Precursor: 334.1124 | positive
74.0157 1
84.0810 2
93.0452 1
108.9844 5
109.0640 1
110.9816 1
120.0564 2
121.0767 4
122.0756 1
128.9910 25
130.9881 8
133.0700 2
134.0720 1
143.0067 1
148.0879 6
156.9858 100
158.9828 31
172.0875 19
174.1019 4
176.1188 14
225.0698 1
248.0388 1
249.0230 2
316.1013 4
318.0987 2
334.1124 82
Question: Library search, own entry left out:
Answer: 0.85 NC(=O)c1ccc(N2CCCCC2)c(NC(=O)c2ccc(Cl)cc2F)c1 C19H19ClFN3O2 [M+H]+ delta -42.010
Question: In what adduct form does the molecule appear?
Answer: [M+H]+
Question: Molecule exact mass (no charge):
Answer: 333.1044
Question: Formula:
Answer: C17H17ClFN3O
Question: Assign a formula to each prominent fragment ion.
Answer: 316.1013 C17H16ClFN3+, 172.0875 C10H10N3+, 156.9858 C7H3ClFO+, 128.9910 C6H3ClF+, 108.9844 C6H2Cl+
Question: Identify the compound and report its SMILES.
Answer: O=C(Nc1cccnc1N1CCCCC1)c1ccc(Cl)cc1F
Question: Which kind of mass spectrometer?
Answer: Bruker timsTOF Pro 2
Question: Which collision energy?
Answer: 20/40/60 eV combined
Question: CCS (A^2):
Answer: 177.1
